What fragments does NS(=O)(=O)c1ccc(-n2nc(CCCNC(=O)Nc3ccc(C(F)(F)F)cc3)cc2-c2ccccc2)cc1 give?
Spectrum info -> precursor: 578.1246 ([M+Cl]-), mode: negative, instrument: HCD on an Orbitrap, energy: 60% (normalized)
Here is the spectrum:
116.0378,7
117.0456,9 "C7H5N2-"
160.0378,100 "C7H5F3N-"
233.0960,5
317.1408,5 "C19H17N4O-"
381.1032,12 "C19H17N4O3S-"
